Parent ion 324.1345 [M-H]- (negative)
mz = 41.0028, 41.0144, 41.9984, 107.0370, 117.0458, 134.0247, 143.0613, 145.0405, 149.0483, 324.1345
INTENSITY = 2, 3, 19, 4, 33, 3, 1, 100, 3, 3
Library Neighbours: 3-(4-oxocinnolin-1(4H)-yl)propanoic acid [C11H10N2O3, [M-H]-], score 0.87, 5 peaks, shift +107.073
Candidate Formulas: C14H23F3NO2P (-0.2 ppm), C13H19F4N3O2 (+1.3 ppm), C13H28ClN3S2 (+1.4 ppm), C18H19N3O3 (-2.7 ppm), C10H21ClFN7O2 (-3.5 ppm); 20 CHNOPSFCl formulas within 5 ppm
Formula: C18H19N3O3
Fragments: 145.0405 C8H5N2O-; 117.0458 C7H5N2-; 41.9984 CNO-
Groups: amide; lactam; aniline nitrogen; benzene ring
Smiles: CCOc1ccc(NC(=O)CC2Nc3ccccc3NC2=O)cc1
Instrument: Orbitrap ID-X, MSn scans merged into one pseudo-MS2
Collision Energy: merged NCE 15/20/40/60
